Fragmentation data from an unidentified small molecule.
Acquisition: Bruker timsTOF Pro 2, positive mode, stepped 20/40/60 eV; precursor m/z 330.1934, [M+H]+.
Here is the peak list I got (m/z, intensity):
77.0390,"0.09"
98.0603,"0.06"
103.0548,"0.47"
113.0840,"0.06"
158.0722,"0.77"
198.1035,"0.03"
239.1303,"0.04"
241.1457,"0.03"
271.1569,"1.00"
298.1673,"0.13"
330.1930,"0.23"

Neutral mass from [M+H]+: 330.1934 - 1.0073 = 329.1861 Da.
Note: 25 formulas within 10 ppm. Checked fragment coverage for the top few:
C14H24FN5O3 -0.6 ppm, 67%
C15H28N3O3P -2.1 ppm, 70%
C17H23N5O2 +2.9 ppm, 100%
C14H27N5O2S -7.4 ppm, 67%
The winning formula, C17H23N5O2, shows a +2.9 ppm deviation and RDBE 9.
Interpretation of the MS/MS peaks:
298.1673 C16H20N5O+, loss of methanol (CH4O)
271.1569 C15H19N4O+, loss of C2H5NO
241.1457 C14H17N4+, loss of C3H7NO2
239.1303 C14H15N4+, loss of C3H9NO2
158.0722 C9H8N3+, loss of C8H16N2O2
98.0603 C5H8NO+, loss of C12H16N4O
77.0390 C6H5+, loss of C11H19N5O2; phenyl
Structural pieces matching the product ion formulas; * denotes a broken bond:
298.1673 *CC1(C(=O)NC)CCCN1Cc1cnn(-c2ccccc2)n1
271.1569 *C1(COC)CCCN1Cc1cnn(-c2ccccc2)n1
241.1457 *CC1(*)CCCN1Cc1cnn(-c2ccccc2)n1
239.1303 *CC1(*)CCCN1Cc1cnn(-c2ccccc2)n1
Best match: CNC(=O)C1(COC)CCCN1Cc1cnn(-c2ccccc2)n1 [C17H23N5O2]
